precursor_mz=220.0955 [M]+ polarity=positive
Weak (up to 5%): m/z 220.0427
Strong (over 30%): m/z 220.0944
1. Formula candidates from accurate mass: C10H12N4O2 (+0.1 ppm), C10H20OS2 (+2.2 ppm), C5H13ClN8 (+4.0 ppm)
2. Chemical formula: C10H12N4O2
3. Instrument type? Orbitrap ID-X
4. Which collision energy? NCE 20%
